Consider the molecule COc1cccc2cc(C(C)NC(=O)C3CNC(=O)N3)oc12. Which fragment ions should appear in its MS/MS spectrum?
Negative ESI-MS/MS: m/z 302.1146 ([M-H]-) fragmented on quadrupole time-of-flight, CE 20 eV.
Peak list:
strong (>30%): 302.1155 [C15H16N3O4-] 273.0885 [C14H13N2O4-]
medium (5-30%): 259.1095 [C14H15N2O3-] 166.0621 218.0818 [C12H12NO3-] 216.1021 [C13H14NO2-] 159.0453 [C10H7O2-] 242.0830 [C14H12NO3-] 126.0307 [C4H4N3O2-] 287.0914 [C14H13N3O4-] 244.0850 [C13H12N2O3-] 190.0864 [C11H12NO2-]
weak (<5%): 128.0464 [C4H6N3O2-] 257.0929 [C14H13N2O3-] 272.0805 [C14H12N2O4-] 83.0254 [C3H3N2O-] 214.0849 123.0554 [C6H7N2O-] 108.0210 [C4H2N3O-]
